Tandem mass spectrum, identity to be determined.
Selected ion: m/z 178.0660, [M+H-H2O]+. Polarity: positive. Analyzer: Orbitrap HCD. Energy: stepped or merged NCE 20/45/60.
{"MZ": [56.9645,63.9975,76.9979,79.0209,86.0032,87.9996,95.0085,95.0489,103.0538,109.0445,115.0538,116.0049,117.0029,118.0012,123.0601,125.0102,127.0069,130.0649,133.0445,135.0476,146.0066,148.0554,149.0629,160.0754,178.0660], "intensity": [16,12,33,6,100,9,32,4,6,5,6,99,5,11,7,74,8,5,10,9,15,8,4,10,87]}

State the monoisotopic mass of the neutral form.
195.0696
The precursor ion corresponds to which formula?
C10H9FNO+
Empirical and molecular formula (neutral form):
C10H10FNO2
Total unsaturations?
6
Structural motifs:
carboxylic acid, secondary amine, benzene ring, aryl fluoride
Structure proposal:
O=C(O)c1ccc(F)c2c1CNCC2
